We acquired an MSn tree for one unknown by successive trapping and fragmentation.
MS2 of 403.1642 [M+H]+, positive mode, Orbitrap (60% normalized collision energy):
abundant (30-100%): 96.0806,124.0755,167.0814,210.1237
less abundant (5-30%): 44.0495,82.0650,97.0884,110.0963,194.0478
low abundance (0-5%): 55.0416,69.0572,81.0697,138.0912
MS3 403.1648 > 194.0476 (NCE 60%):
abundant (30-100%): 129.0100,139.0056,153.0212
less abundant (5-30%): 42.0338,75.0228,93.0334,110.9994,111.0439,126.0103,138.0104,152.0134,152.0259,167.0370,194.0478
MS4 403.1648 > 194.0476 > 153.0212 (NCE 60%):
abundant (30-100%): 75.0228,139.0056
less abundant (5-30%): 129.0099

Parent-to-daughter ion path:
C19H24ClN6O2+ -(C10H15N3O2)-> C9H9ClN3+ -(C2H3N)-> C7H6ClN2+
Question: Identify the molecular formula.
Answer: C19H23ClN6O2
Question: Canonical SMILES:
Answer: Cn1c(CN2CCC(C3(C)NC(=O)NC3=O)CC2)nnc1-c1ccc(Cl)cc1
